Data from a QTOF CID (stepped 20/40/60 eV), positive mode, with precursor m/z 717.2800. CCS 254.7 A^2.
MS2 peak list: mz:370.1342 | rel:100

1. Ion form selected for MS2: [2M+Na]+
2. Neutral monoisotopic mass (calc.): 347.1445
3. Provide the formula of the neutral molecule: C18H19F2N3O2
